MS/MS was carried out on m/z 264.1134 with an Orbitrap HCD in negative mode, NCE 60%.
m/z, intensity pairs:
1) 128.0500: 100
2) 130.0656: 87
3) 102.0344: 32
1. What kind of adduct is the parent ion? [M-H]-
2. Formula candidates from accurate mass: C8H16F5N3O (-2.6 ppm), C16H15N3O (-3.2 ppm), C8H17ClFN7 (-4.2 ppm); 6 CHNOPSFCl formulas within 5 ppm
3. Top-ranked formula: C16H15N3O
4. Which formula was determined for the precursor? C16H14N3O-
5. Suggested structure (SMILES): Cc1ccncc1NC(=O)C(C)c1cccc(C#N)c1
